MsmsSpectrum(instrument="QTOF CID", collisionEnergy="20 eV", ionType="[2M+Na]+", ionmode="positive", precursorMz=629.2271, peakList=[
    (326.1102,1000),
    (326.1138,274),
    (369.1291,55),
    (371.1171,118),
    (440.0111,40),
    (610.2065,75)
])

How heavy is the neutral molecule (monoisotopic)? 303.1195. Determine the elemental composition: C13H16F3N3O2. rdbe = 6.
